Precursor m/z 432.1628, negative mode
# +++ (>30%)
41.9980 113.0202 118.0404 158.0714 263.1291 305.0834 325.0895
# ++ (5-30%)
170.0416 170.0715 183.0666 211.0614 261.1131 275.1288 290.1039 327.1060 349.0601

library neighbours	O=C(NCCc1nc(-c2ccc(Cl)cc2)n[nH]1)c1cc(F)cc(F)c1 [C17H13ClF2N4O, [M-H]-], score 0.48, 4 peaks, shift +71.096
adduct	[M-H]-
candidate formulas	C27H20FN5 (-0.5 ppm), C24H21F2N5O (-3.1 ppm), C18H29ClFN5O2S (-3.2 ppm); 77 CHNOPSFCl formulas within 5 ppm
formula	C24H21F2N5O
fragments	263.1291 C16H15N4-, 158.0714 C9H8N3-, 118.0404 C6H4N3-, 113.0202 C6H3F2-, 41.9980 CNO-
smiles	O=C(c1cc(F)ccc1F)N1CCC2(C1)Nc1cccnc1N=C2NCc1ccccc1
instrument	Orbitrap ID-X
collision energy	NCE 45
